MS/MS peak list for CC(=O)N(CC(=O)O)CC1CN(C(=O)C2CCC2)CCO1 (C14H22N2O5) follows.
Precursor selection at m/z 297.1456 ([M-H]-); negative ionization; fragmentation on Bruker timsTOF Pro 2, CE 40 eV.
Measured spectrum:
strong (>30%): 72.046 99.046 140.071 142.087 255.136
medium (5-30%): 98.062 112.076 156.066 173.093
weak (<5%): 74.025 84.045 86.061 112.039 114.055 124.076 128.071 150.091 227.104
